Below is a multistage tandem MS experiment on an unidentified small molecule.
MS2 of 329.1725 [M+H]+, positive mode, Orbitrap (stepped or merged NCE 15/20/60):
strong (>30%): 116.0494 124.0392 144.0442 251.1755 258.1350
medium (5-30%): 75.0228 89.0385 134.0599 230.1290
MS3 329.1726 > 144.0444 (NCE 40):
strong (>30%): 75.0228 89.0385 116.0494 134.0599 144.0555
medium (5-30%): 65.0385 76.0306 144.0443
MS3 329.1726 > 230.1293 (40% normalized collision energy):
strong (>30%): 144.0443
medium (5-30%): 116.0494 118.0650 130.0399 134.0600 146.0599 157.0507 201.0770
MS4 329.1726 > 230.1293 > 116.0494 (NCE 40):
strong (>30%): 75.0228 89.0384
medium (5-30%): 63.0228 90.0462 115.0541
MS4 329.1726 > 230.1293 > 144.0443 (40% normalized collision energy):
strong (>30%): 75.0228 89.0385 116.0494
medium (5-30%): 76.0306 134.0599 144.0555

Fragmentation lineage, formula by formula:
C16H21N6O2+ -(C7H15N5O)-> C9H6NO+
C16H21N6O2+ -(C3H5N3O)-> C13H16N3O+ -(C5H10N2O)-> C8H6N+
C16H21N6O2+ -(C3H5N3O)-> C13H16N3O+ -(C4H10N2)-> C9H6NO+
Question: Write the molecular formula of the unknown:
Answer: C16H20N6O2
Question: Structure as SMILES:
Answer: CCNC(=O)N1CCN(C(=O)c2cccc(-n3ccnn3)c2)CC1
